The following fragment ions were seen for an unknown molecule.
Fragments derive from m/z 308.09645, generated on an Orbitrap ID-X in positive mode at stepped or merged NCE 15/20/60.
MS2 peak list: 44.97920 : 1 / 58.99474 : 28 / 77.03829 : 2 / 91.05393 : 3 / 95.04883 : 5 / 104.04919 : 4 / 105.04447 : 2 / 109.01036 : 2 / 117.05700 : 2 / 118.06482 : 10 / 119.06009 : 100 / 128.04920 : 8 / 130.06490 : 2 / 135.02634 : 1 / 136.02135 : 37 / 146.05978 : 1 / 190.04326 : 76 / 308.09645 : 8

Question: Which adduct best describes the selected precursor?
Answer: [M+H]+
Question: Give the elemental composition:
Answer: C16H13N5S
Question: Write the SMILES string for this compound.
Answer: c1ccc(Nc2nnc(Cn3cnc4ccccc43)s2)cc1
